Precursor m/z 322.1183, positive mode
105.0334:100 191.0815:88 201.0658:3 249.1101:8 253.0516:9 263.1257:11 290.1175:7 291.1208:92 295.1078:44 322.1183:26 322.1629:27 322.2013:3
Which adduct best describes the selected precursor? [M+H]+
Possible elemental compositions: C18H15N3O3 (-1.0 ppm), C9H17FN7O3P (-1.3 ppm), C14H19F3NO2P (+1.5 ppm), C15H16FN3O4 (-4.5 ppm); 24 CHNOPSFCl formulas within 5 ppm
What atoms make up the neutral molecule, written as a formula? C18H15N3O3
Assign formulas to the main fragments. 295.1078 C17H15N2O3+; 191.0815 C10H11N2O2+; 105.0334 C7H5O+
Instrument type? Orbitrap ID-X
Which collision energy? 20% (normalized)
